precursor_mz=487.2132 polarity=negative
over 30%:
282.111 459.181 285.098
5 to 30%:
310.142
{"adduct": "[M-H]-", "neutral_mass": "488.2206", "formula": "C23H32N6O4S", "fragments": "459.181 C21H27N6O4S-", "class": "Benzenesulfonamides", "smiles": "CCCc1nc(C)c2c(=O)nc(-c3cc(S(=O)(=O)N4CCN(CC)CC4)ccc3OCC)[nH]n12", "instrument": "Orbitrap ID-X", "collision_energy": "NCE 45"}
